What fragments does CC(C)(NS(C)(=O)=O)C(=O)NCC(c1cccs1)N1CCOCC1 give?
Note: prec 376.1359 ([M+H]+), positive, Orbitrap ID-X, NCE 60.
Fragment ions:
  58.0648,999 [C3H8N+]
  88.0753,73 [C4H10NO+]
  93.0569,79 [C6H7N+]
  97.0102,190 [C5H5S+]
  99.0258,137 [C5H7S+]
  109.0103,40 [C6H5S+]
  117.0695,60
  126.0367,891 [C6H8NS+]
  136.0423,648 [C4H10NO2S+]
  149.0416,70 [C9H9S+]
  151.0572,125 [C9H11S+]
  166.0681,34 [C9H12NS+]
